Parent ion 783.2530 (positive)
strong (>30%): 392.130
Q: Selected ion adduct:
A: [2M+H]+
Q: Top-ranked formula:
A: C20H19F2NO5
Q: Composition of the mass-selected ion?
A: C40H39F4N2O10+
Q: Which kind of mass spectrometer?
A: Bruker timsTOF Pro 2
Q: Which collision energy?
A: 20 eV
Q: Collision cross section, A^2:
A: 260.1
